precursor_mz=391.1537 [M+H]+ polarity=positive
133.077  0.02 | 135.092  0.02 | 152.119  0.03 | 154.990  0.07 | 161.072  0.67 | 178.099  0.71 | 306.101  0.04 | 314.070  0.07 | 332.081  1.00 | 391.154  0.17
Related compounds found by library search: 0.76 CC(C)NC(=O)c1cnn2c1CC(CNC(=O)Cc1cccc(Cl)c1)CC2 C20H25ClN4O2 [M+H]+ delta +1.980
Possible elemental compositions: C19H23ClN4O3 (+1.4 ppm), C14H31O8PS (-3.3 ppm), C14H23ClF4N4O2 (+4.8 ppm), C17H30ClF3S2 (+8.9 ppm), C12H28FN4O5PS (-9.7 ppm); 133 CHNOPSFCl formulas within 10 ppm
Predicted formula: C19H23ClN4O3
Elemental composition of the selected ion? C19H24ClN4O3+
Connectivity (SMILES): CC(C)NC(=O)c1cnn2c1CC(CNC(=O)c1cc(Cl)ccc1O)CC2
MS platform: Bruker timsTOF Pro 2
Which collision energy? stepped 20/40/60 eV
CCS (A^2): 190.3
